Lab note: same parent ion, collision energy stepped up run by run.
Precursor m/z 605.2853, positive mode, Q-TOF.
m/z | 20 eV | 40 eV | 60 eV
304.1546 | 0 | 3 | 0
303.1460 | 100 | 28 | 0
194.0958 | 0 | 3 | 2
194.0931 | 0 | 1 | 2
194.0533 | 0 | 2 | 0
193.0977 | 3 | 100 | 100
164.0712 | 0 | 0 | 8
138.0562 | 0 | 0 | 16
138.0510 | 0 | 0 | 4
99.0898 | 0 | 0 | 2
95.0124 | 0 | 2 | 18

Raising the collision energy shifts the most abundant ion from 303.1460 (C15H19N4O3+) to 193.0977 (C10H13N2O2+).
State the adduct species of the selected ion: [2M+H]+. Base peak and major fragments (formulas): 303.1460 C15H19N4O3+, 193.0977 C10H13N2O2+, 138.0562 C7H8NO2+, 95.0124 C5H3O2+. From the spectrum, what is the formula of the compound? C15H18N4O3. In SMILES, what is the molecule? O=C(c1ccoc1)N1CCN(Cc2nnc(C3CC3)o2)CC1.
